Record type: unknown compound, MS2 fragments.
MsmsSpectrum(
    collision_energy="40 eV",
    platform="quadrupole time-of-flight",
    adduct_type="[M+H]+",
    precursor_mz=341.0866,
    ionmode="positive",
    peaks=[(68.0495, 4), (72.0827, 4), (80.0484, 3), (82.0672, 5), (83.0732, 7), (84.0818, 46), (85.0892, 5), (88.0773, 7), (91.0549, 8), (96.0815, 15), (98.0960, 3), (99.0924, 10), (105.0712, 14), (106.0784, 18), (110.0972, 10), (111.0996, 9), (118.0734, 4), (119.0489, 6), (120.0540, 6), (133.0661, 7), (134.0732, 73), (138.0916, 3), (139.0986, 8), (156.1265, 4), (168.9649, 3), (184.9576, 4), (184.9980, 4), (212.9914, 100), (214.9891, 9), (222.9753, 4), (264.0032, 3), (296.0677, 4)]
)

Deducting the [M+H]+ adduct from the precursor gives 341.0866 - 1.0073 = 340.0793 Da.
Allowing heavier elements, C15H21BrN2O2 fits at +2.0 ppm (RDBE 6).
How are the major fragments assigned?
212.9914 C9H10BrO+, loss of C6H12N2O
134.0732 C9H10O+, loss of C6H12BrN2O
110.0972 C7H12N+, loss of C8H10BrNO2
106.0784 C8H10+, loss of C7H12BrN2O2
105.0712 C8H9+, loss of C7H13BrN2O2
99.0924 C5H11N2+, loss of C10H11BrO2
96.0815 C6H10N+, loss of C9H12BrNO2
91.0549 C7H7+, loss of C8H15BrN2O2
84.0818 C5H10N+, loss of C10H12BrNO2; tetrahydropyridinium (piperidine type)
Cleaved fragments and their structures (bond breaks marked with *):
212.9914 *C(C)Oc1ccc(C)cc1Br
134.0732 *c1cc(C)ccc1OC(*)C
99.0924 *N1CCCC(N)C1
91.0549 *c1ccc(C)cc1*
The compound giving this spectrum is 1-(3-aminopiperidin-1-yl)-2-(2-bromo-4-methylphenoxy)propan-1-one, C15H21BrN2O2, SMILES Cc1ccc(OC(C)C(=O)N2CCCC(N)C2)c(Br)c1.
